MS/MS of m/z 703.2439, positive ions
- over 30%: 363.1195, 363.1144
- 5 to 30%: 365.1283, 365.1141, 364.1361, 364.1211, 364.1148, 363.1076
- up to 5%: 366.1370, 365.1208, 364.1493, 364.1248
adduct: [2M+Na]+
neutral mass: 340.1257
formula: C16H21FN2O3S
instrument: Bruker timsTOF Pro 2
collision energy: 40 eV
ccs: 235.2
